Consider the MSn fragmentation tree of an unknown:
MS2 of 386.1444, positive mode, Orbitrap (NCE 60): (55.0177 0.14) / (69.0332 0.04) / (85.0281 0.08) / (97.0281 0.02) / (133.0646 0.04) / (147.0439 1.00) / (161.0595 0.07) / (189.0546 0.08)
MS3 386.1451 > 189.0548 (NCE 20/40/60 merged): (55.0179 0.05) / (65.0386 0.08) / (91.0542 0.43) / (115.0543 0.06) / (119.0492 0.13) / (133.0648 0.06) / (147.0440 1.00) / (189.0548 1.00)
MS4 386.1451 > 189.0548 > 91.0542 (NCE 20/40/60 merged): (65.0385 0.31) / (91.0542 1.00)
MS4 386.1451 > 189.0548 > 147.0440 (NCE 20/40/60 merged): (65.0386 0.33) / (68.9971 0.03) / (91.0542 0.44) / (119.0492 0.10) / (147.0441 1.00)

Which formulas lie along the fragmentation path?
C17H24NO9+ -(C6H15NO6)-> C11H9O3+ -(C4H2O3)-> C7H7+
C17H24NO9+ -(C6H15NO6)-> C11H9O3+ -(C2H2O)-> C9H7O2+
- Which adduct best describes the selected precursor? [M+NH4]+
- Chemical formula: C17H20O9
- Proposed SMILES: O=C(O)CCc1cc2ccoc2cc1OC1OC(CO)C(O)C(O)C1O
- What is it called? Cnidioside A
- List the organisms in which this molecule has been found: Ruta graveolens
